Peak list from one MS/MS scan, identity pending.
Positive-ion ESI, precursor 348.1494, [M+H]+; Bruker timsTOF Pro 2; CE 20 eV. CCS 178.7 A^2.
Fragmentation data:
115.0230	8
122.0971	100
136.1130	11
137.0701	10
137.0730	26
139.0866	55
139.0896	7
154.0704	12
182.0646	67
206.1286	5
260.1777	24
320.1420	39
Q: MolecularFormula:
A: C16H21N5O2S
Q: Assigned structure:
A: C1CN(C(=O)c2snnc2CC)CC1Oc1cccnc1N(C)C
